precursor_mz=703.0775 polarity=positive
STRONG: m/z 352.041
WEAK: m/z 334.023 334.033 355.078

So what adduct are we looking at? [2M+H]+. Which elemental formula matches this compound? C14H13N3O4S2. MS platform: Bruker timsTOF Pro 2. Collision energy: 20 eV. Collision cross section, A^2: 247.4.
